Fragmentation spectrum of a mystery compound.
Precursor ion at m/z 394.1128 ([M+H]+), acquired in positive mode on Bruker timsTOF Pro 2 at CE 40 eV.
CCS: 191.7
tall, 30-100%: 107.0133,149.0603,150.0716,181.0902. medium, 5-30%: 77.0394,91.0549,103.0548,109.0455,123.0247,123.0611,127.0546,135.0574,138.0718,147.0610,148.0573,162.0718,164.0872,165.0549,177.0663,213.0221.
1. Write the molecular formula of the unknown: C19H20FNO5S
2. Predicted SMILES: O=S(=O)(c1ccc2c(c1)OCCCO2)N1CCOC(c2ccc(F)cc2)C1
